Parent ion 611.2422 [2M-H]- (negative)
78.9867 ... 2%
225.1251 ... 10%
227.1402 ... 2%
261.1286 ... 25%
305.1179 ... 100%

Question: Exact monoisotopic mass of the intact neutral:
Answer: 306.1249
Question: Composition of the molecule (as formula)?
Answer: C12H22N2O5S
Question: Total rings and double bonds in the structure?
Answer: 3
Question: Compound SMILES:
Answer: C(NS(C)(=O)=O)(C(=O)N1CCC(C(=O)O)C1)C(C)CC
Question: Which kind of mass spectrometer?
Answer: Bruker timsTOF Pro 2
Question: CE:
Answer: 40 eV
Question: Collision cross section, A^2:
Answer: 238.5
